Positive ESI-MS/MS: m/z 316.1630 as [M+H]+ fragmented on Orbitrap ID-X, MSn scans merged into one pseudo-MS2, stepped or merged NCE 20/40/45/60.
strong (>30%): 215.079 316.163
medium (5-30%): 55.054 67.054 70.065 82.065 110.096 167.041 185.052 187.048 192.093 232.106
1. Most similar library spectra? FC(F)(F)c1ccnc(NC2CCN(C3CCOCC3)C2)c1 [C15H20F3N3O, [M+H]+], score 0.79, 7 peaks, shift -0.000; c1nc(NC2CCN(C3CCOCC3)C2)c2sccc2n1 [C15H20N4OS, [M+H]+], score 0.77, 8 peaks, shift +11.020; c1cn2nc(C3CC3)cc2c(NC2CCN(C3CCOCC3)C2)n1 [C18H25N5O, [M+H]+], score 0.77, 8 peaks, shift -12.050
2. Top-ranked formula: C15H20F3N3O
3. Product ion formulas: 215.079 C10H10F3N2+, 187.048 C8H6F3N2+, 70.065 C4H8N+
4. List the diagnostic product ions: 70.065 = pyrrolinium (proline/pyrrolidine immonium)
5. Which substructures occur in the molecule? tertiary amine; pyridine; pyrrolidine; trifluoromethyl
6. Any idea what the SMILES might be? FC(F)(F)c1cccnc1NC1CCN(C2CCOCC2)C1
